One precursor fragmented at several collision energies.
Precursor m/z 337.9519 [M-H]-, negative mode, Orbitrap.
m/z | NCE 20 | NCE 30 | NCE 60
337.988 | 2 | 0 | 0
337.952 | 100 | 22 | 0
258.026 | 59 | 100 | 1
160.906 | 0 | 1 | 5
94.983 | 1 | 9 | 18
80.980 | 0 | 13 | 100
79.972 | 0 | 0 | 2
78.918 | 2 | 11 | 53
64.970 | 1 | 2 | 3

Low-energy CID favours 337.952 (C10H13BrNO3S2-), whereas high-energy CID favours 80.980 (C4HS-).
Assigned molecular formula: C10H14BrNO3S2. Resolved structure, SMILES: O=S(=O)(NCC1CCOCC1)c1ccc(Br)s1.
